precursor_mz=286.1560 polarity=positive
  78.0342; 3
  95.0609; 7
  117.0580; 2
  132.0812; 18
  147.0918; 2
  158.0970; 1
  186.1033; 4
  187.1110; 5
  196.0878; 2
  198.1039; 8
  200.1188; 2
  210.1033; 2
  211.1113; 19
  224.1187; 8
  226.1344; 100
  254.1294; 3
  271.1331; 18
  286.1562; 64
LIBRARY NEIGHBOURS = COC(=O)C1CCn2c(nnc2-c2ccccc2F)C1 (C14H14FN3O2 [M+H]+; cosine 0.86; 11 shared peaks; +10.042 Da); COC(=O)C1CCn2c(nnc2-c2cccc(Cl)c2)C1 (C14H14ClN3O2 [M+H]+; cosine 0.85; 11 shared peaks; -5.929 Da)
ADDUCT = [M+H]+
CANDIDATE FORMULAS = C16H19N3O2 (+3.5 ppm), C8H23N5O4S (+5.8 ppm), C11H25FNO4P (-6.3 ppm); 20 CHNOPSFCl formulas within 10 ppm
FORMULA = C16H19N3O2
FRAGMENTS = 271.1331 C15H17N3O2+, 226.1344 C14H16N3+, 224.1187 C14H14N3+
GROUPS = ester; methoxy; benzene ring
SMILES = CCc1ccc(-c2nnc3n2CCC(C(=O)OC)C3)cc1
NAME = methyl 3-(4-ethylphenyl)-5H,6H,7H,8H-[1,2,4]triazolo[4,3-a]pyridine-7-carboxylate
INSTRUMENT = Bruker timsTOF Pro 2
COLLISION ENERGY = 40 eV
CCS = 169.7
